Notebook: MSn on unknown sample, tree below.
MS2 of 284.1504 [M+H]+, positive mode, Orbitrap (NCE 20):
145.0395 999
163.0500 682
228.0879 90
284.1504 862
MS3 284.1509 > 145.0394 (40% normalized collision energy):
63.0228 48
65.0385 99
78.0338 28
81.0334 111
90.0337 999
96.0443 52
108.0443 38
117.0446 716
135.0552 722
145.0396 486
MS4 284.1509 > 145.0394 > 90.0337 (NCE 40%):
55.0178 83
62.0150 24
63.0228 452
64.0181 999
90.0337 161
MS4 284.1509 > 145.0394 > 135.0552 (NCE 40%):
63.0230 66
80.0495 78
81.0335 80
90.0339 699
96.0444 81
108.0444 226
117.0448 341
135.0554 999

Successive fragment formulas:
C15H18N5O+ -(C7H13N3)-> C8H5N2O+ -(C2HNO)-> C6H4N+
Q: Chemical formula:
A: C15H17N5O
Q: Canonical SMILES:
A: CC(C)Cn1cc(NC(=O)c2ncn3ccccc23)cn1
